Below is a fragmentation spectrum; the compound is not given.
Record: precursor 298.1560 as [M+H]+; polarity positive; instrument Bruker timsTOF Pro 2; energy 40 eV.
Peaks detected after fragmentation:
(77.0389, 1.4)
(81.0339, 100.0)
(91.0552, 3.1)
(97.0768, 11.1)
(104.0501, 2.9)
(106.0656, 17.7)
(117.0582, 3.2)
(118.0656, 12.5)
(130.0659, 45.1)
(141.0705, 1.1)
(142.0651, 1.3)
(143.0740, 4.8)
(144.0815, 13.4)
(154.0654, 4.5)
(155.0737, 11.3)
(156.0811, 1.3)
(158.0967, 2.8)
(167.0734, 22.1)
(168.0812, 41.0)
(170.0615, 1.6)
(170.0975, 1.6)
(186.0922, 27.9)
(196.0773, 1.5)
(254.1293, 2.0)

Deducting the [M+H]+ adduct from the precursor gives 298.1560 - 1.0073 = 297.1487 Da.
10 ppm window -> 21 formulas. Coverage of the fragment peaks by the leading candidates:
C17H19N3O2 +3.4 ppm, 99%
C14H23N3O2S -8.0 ppm, 85%
C10H16FN9O +8.5 ppm, 99%
Candidate C17H19N3O2 preferred (+3.4 ppm, RDBE 10); candidates such as C10H16FN9O achieve the same coverage only with more heteroatom kinds.
Breaking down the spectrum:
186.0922 C12H12NO+, loss of C5H8N2O
168.0812 C12H10N+, loss of C5H10N2O2
167.0734 C12H9N+, loss of C5H11N2O2
130.0659 C9H8N+, loss of C8H12N2O2
81.0339 C5H5O+, loss of C12H15N3O
Final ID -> CN(CCC#N)C(=O)CN(Cc1ccco1)c1ccccc1 | C17H19N3O2
